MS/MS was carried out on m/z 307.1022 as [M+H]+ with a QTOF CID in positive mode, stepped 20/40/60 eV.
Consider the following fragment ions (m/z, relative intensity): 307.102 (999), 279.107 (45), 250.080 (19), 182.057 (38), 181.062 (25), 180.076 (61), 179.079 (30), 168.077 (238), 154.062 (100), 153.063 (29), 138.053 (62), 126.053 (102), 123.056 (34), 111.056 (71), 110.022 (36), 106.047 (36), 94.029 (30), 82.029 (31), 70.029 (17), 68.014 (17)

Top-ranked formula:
C11H13F3N4O3
What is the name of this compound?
3-methyl-6-[3-oxo-4-(2,2,2-trifluoroethyl)piperazin-1-yl]-1,2,3,4-tetrahydropyrimidine-2,4-dione
Identify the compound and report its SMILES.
Cn1c(=O)cc(N2CCN(CC(F)(F)F)C(=O)C2)[nH]c1=O
